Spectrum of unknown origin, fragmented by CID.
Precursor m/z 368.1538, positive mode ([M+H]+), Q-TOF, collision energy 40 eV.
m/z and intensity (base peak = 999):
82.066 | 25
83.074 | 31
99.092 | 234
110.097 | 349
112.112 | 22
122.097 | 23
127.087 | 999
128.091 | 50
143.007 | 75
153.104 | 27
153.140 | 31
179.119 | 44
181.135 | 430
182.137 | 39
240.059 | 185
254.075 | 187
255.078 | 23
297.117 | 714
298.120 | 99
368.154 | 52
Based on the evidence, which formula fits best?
C18H23ClFN3O2
What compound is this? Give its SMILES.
CN1CCC(N2CCC(NC(=O)Cc3cccc(Cl)c3F)CC2)C1=O
Identity:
2-(3-chloro-2-fluorophenyl)-N-[1-(1-methyl-2-oxopyrrolidin-3-yl)piperidin-4-yl]acetamide
